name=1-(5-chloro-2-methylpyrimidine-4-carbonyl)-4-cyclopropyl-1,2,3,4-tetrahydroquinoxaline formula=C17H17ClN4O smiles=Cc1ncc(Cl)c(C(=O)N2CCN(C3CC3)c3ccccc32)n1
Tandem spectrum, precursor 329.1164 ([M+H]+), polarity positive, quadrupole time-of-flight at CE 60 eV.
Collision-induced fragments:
{118.065, 9%} "C8H8N+"; {119.062, 8%}; {130.066, 13%} "C9H8N+"; {131.063, 30%}; {144.080, 14%} "C10H10N+"; {145.077, 27%}; {158.084, 16%} "C10H10N2+"; {159.092, 12%} "C10H11N2+"; {173.108, 100%} "C11H13N2+"
Collision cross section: 172.2
